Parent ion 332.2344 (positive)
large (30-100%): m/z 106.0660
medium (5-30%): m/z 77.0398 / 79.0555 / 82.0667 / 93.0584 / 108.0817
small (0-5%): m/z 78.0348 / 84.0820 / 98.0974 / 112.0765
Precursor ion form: [M+H]+. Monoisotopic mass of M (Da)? 331.2260. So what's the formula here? C19H29N3O2. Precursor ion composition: C19H30N3O2+. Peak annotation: 108.0817 C7H10N+; 106.0660 C7H8N+; 98.0974 C6H12N+; 93.0584 C6H7N+; 82.0667 C5H8N+; 79.0555 C6H7+; 78.0348 C5H4N+; 77.0398 C6H5+. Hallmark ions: 84.0820 = tetrahydropyridinium (piperidine type). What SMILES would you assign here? Cc1ncccc1CN1CCC(C(=O)N2CC(C)OC(C)C2)CC1. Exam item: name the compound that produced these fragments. 2,6-dimethyl-4-{1-[(2-methylpyridin-3-yl)methyl]piperidine-4-carbonyl}morpholine. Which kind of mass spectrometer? Bruker timsTOF Pro 2. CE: 60 eV. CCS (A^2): 184.8.
